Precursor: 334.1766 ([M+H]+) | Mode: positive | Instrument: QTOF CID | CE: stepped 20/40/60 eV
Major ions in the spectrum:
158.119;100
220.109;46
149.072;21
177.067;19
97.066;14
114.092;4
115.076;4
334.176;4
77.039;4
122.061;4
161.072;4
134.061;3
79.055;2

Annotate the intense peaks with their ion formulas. 220.109 C11H14N3O2+, 177.067 C9H9N2O2+, 158.119 C8H16NO2+, 149.072 C8H9N2O+, 97.066 C6H9O+. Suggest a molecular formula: C17H23N3O4. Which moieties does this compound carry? alcohol, methoxy, tertiary amine, benzene ring. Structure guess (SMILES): COc1ccc(-c2noc(CN(C)C3(CO)CCOCC3)n2)cc1.
